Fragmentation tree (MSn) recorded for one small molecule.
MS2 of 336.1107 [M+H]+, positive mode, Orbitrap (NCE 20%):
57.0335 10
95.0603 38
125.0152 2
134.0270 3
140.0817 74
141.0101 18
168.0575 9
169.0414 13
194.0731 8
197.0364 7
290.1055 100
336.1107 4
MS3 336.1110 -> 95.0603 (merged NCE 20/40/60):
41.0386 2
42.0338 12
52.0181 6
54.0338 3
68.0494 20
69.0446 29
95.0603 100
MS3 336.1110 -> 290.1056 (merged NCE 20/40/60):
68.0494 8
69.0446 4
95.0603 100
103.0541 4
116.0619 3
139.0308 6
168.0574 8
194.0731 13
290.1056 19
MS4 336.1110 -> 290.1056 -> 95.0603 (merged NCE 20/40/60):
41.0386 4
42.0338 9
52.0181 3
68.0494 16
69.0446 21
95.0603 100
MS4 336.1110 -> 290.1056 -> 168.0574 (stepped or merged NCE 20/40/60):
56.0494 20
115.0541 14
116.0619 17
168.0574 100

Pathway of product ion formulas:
C16H19ClN3O3+ -(C11H12ClNO3)-> C5H7N2+
C16H19ClN3O3+ -(CH2O2)-> C15H17ClN3O+ -(C10H10ClNO)-> C5H7N2+
C16H19ClN3O3+ -(CH2O2)-> C15H17ClN3O+ -(C6H6N2O)-> C9H11ClN+
Neutral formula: C16H18ClN3O3. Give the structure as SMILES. CCC(NC(=O)C(C)n1cccn1)(C(=O)O)c1ccc(Cl)cc1. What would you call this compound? 2-(4-chlorophenyl)-2-[2-(1H-pyrazol-1-yl)propanamido]butanoic acid.
